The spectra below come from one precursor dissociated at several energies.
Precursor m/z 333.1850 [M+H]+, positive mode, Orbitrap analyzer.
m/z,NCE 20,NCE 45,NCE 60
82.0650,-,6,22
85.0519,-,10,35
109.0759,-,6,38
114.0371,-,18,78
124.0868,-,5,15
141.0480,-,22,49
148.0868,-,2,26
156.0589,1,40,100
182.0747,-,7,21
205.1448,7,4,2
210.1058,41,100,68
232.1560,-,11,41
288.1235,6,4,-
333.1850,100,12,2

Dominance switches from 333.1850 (C16H25N6S+) to 156.0589 (C6H10N3S+) across the collision energy range.
FRAGMENTS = 210.1058 C10H16N3S+; 182.0747 C8H12N3S+; 156.0589 C6H10N3S+; 148.0868 C8H10N3+; 141.0480 C6H9N2S+; 124.0868 C6H10N3+; 109.0759 C6H9N2+; 82.0650 C5H8N+
FORMULA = C16H24N6S
SMILES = n1c(C(C)C)nsc1N1CCCC(N(C)c2ncc(C)cn2)C1
